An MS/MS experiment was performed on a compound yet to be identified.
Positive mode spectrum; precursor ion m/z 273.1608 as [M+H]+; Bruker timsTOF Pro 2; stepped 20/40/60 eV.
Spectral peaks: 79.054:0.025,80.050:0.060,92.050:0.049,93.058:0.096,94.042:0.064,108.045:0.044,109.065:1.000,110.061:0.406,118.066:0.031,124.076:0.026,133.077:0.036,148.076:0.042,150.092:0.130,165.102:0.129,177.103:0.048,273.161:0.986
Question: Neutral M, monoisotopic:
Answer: 272.1525
Question: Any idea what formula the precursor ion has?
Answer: C16H21N2O2+
Question: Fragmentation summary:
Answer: 165.102 C9H13N2O+; 150.092 C9H12NO+; 110.061 C6H8NO+; 109.065 C7H9O+; 94.042 C6H6O+; 93.058 C6H7N+; 92.050 C6H6N+; 80.050 C5H6N+
Question: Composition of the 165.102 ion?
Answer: C9H13N2O+
Question: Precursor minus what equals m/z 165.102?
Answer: C7H8O
Question: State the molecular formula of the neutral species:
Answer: C16H20N2O2
Question: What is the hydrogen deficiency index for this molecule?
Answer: 8
Question: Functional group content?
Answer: secondary amine; pyridine; furan
Question: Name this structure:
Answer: (2R,3S)-N-[(5-ethylfuran-2-yl)methyl]-2-(pyridin-3-yl)oxolan-3-amine
Question: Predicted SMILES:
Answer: CCc1ccc(CNC2CCOC2c2cccnc2)o1
